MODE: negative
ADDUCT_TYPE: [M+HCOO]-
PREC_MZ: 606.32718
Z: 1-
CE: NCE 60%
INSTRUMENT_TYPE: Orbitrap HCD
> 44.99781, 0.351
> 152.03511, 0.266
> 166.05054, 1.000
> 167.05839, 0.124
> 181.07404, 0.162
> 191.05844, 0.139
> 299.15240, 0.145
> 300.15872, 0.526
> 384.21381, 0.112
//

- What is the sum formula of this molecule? C31H47NO8
- Product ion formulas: 300.15872 C18H22NO3-; 166.05054 C8H8NO3-; 44.99781 CHO2-
- What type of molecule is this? Lipids and lipid-like molecules > Prenol lipids > Sesquiterpenoids
- SMILES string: CC=C(C)C(O)C(C)C=C(C)C=CCC(C)=CCc1nc(OC)c(OC)c(OC2OC(C)C(O)C(O)C2O)c1C
- Which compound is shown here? 3'-Deoxytalopiericidin A1
